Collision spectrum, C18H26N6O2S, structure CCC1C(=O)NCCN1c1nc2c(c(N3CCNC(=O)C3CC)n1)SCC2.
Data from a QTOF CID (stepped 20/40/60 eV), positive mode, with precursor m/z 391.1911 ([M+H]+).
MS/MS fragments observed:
195.0707 28
207.0705 13
221.0863 38
235.1007 9
278.1438 31
306.1390 58
335.2018 16
363.1966 39
391.1921 100
